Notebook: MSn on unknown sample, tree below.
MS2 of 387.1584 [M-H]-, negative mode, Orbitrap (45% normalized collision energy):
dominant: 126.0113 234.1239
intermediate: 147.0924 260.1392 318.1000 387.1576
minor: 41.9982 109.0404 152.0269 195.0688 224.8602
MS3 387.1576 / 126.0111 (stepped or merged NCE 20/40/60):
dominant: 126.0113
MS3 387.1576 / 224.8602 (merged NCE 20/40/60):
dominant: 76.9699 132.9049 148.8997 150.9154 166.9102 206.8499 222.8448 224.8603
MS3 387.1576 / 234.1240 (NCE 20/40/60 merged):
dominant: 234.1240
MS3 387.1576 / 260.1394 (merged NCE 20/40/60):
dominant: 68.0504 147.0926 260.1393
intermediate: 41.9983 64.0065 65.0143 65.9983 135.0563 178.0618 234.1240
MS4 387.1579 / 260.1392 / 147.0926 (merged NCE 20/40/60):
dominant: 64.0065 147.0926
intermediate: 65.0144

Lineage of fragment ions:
C20H24ClN4O2-, minus C14H19N3O2 gives C6H5ClN-
C20H24ClN4O2-, minus C8H8ClN gives C12H16N3O2-
C20H24ClN4O2-, minus C6H6ClN gives C14H18N3O2-, minus C5H7NO2 gives C9H11N2-
Elemental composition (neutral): C20H25ClN4O2
Resolved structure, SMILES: O=c1cc(N2CCN(c3cccc(Cl)c3)CC2)[nH]c(=O)n1C1CCCCC1
